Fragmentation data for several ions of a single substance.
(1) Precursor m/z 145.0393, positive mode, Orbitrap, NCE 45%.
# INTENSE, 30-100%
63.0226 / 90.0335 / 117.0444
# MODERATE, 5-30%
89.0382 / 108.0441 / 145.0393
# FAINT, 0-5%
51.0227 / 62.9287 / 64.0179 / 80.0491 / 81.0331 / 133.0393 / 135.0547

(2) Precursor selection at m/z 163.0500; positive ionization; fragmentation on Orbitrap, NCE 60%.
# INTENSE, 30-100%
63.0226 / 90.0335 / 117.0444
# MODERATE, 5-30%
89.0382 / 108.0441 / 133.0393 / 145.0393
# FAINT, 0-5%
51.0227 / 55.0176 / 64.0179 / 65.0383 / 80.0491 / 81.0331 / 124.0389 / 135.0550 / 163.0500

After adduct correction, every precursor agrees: 162.0426 from 145.0393 as [M+H-H2O]+, 162.0427 from 163.0500 as [M+H]+.
{"formula": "C8H6N2O2", "fragments": "from the [M+H]+ precursor, 145.0393 C8H5N2O+; 133.0393 C7H5N2O+; 117.0444 C7H5N2+", "smiles": "O=C(O)c1ccc2cccnn12"}
